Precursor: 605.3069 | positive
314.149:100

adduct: [2M+Na]+
neutral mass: 291.1583
formula: C15H21N3O3
instrument: Bruker timsTOF Pro 2
collision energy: 40 eV
ccs: 234.9
